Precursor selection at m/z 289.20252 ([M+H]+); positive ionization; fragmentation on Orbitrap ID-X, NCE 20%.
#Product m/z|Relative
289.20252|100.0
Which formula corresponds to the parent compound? C16H24N4O
